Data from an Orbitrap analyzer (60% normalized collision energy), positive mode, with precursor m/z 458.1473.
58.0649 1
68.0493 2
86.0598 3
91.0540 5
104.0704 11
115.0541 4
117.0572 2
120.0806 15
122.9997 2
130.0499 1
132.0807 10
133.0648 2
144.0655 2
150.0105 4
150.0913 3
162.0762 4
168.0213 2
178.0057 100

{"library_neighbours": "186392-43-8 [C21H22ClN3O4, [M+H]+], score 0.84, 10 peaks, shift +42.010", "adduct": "[M+H]+", "neutral_mass": "457.1404", "formula": "C23H24ClN3O5", "precursor_ion": "C23H25ClN3O5+", "fragments": "178.0057 C9H5ClNO+; 162.0762 C6H12NO4+; 150.0105 C8H5ClN+; 132.0807 C9H10N+; 120.0806 C8H10N+; 115.0541 C9H7+; 104.0704 C4H10NO2+; 91.0540 C7H7+", "diagnostic_ions": "91.0540 = benzyl/tropylium", "groups": "amide; alcohol; benzene ring; indole; pyrrolidine; aryl chloride", "name": "Ingliforib", "smiles": "O=C(NC(Cc1ccccc1)C(O)C(=O)N1CC(O)C(O)C1)c1cc2cc(Cl)ccc2[nH]1"}
